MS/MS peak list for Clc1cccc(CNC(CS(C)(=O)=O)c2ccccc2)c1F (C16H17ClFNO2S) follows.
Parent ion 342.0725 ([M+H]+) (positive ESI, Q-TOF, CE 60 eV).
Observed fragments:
30-100% at m/z 78.047 [C6H6+], 103.054 [C8H7+], 104.062 [C8H8+].
5-30% at m/z 77.039 [C6H5+], 91.055 [C7H7+], 143.006 [C7H5ClF+].
0-5% at m/z 78.985 [CH3O2S+], 145.077, 146.083.
CCS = 173.0
